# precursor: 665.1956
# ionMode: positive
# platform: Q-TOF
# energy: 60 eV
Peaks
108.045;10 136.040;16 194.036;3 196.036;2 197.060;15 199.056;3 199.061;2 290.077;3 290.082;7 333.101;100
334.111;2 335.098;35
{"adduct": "[2M+H]+", "formula": "C17H17ClN2O3", "smiles": "COc1ccc(Cl)c2c1N(C(=O)c1cccc(=O)n1C)CCC2"}
